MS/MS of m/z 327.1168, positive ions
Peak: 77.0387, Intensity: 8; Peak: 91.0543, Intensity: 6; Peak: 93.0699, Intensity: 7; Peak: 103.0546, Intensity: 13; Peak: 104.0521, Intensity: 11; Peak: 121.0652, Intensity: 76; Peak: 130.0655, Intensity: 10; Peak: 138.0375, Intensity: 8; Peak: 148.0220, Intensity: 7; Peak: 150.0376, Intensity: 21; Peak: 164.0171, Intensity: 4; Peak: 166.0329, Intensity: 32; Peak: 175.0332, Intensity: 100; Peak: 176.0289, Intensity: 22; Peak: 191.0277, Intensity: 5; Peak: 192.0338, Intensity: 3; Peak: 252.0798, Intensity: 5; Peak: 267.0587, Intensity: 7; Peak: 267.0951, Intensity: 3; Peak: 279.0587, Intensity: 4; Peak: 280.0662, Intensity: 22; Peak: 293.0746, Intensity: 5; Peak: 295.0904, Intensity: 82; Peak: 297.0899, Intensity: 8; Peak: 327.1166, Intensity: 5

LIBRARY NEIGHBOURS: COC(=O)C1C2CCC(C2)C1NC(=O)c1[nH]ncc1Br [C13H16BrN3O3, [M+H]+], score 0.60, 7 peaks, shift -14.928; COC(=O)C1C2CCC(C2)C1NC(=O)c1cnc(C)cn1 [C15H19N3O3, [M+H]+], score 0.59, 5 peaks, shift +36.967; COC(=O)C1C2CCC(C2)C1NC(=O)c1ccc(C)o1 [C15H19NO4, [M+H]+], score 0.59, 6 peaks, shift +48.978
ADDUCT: [M+H]+
FORMULA: C18H18N2O2S
DIAGNOSTIC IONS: 91.0543 = benzyl/tropylium; 77.0387 = phenyl
SMILES: O(c1ccc(CCOC)cc1)c1ncnc2sc3c(c12)CCC3
INSTRUMENT: Bruker timsTOF Pro 2
COLLISION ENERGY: 40 eV
CCS: 180.8
